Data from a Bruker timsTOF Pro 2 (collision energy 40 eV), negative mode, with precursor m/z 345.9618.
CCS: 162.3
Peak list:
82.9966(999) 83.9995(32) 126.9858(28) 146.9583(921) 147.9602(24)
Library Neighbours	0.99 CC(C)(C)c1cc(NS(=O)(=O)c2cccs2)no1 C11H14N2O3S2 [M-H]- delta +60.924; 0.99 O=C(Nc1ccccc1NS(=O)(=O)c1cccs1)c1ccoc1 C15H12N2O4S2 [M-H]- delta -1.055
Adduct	[M-H]-
Candidate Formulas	C12H10ClNO5S2 (+0.5 ppm), C13H9Cl2FNO3P (+2.8 ppm), C7H8Cl2FN5O4S (+9.4 ppm), C12H3Cl2N7O2 (-9.9 ppm); 89 CHNOPSFCl formulas within 10 ppm
Formula	C12H10ClNO5S2
Precursor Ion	C12H9ClNO5S2-
Fragments	146.9583 C4H3O2S2-; 82.9966 C4H3S-
Smiles	Cc1cc(Cl)cc(NS(=O)(=O)c2csc(C(=O)O)c2)c1O
Name	4-[(5-chloro-2-hydroxy-3-methylphenyl)sulfamoyl]thiophene-2-carboxylic acid
